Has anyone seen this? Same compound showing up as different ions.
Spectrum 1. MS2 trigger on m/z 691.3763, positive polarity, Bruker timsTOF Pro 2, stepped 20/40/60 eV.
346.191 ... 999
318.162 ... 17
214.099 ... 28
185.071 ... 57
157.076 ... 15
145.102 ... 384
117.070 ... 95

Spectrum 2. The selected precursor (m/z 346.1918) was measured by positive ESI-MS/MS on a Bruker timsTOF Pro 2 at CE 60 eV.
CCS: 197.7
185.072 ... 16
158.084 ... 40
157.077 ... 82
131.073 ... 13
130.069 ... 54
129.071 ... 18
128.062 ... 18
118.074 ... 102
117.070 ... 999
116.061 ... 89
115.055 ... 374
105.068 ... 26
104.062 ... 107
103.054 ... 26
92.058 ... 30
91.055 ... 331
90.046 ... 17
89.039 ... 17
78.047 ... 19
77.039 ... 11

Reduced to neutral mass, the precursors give 345.1845 from 691.3763 as [2M+H]+; 345.1845 from 346.1918 as [M+H]+.
Determine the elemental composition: C22H23N3O. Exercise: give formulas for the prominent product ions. from the [2M+H]+ precursor, 346.191 C22H24N3O+; 185.071 C11H9N2O+; 145.102 C11H13+; 117.070 C9H9+. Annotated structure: O=C(Cc1ccc(-n2cccn2)cc1)NCc1ccc(C2CCC2)cc1. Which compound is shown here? N-[(4-cyclobutylphenyl)methyl]-2-[4-(1H-pyrazol-1-yl)phenyl]acetamide.
